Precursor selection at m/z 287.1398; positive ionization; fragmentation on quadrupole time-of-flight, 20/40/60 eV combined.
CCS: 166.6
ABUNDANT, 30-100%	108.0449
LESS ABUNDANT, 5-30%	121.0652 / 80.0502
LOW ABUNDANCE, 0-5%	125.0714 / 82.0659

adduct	[M+H]+
formula	C16H18N2O3
smiles	COC(=O)CC(NC(=O)c1c[nH]cc1C)c1ccccc1
